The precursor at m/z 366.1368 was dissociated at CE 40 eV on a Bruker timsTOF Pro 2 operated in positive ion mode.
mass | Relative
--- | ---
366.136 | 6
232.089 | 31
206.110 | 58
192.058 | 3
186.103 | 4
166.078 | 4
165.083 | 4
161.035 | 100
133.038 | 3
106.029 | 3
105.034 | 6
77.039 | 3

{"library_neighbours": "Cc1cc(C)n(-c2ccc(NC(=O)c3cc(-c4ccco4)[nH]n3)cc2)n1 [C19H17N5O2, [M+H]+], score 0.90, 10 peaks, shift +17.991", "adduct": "[M+H]+", "neutral_mass": "365.1288", "candidate_formulas": "C19H16FN5O2 (+2.0 ppm), C18H20FNO6 (+5.6 ppm), C21H19NO5 (+8.8 ppm), C24H16FN3 (-9.0 ppm); 89 CHNOPSFCl formulas within 10 ppm", "formula": "C19H16FN5O2", "fragments": "232.089 C12H11FN3O+; 206.110 C11H13FN3+; 161.035 C8H5N2O2+; 133.038 C7H5N2O+; 77.039 C6H5+", "smiles": "Cc1cc(C)n(-c2ccc(NC(=O)c3cc(-c4ccco4)[nH]n3)cc2F)n1"}
